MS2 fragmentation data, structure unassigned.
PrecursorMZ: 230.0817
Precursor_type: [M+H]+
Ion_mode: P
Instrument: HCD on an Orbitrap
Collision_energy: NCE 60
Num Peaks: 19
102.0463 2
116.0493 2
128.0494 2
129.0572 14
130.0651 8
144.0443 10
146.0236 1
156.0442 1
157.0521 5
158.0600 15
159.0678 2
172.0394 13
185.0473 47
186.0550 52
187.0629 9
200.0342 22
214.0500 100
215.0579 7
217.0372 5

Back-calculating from [M+H]+, 230.0817 - 1.0073 yields a neutral mass of 229.0744 Da.
Candidate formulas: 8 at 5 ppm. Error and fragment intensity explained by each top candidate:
C6H11N7OS -0.7 ppm, 68%
C5H13ClFN5O2 +1.1 ppm, 87%
C13H11NO3 +2.3 ppm, 98%
C11H13F2NS +3.3 ppm, 48%
Most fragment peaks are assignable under C13H11NO3, so it is kept (+2.3 ppm, RDBE 9).
Which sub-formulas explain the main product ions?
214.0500 C12H8NO3+, loss of CH4
200.0342 C11H6NO3+, loss of C2H6
187.0629 C11H9NO2+, loss of C2H3O
186.0550 C11H8NO2+, loss of C2H4O
185.0473 C11H7NO2+, loss of C2H5O
172.0394 C10H6NO2+, loss of C3H6O
158.0600 C10H8NO+, loss of C3H4O2
Structural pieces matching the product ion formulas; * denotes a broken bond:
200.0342 *Oc1ccc2nc3occc3c(O*)c2c1
Compound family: Organoheterocyclic compounds > Quinolines and derivatives > Furanoquinolines
Verdict: Pteleine, formula C13H11NO3, SMILES c1(OC)ccc2nc3occc3c(OC)c2c1.
